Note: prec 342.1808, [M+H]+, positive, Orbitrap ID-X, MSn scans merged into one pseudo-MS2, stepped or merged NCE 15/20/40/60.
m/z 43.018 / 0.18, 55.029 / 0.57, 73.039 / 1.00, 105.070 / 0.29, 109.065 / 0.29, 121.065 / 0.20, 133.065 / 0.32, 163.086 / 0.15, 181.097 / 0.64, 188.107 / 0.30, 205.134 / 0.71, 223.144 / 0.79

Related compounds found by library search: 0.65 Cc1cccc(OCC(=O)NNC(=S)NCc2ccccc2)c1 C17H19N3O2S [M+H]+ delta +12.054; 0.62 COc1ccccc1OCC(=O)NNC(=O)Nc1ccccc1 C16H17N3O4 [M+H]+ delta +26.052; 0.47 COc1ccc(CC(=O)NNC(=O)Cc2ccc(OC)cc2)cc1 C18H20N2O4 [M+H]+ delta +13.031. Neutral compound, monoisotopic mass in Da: 341.1739. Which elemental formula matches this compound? C19H23N3O3. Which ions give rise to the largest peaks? 223.144 C12H19N2O2+, 205.134 C12H17N2O+, 188.107 C12H14NO+, 181.097 C9H13N2O2+, 133.065 C9H9O+, 105.070 C8H9+, 73.039 C2H5N2O+, 55.029 C2H3N2+. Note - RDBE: 10. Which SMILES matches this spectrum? CC(C)c1ccc(C)cc1OCC(=O)NNC(=O)Nc1ccccc1.
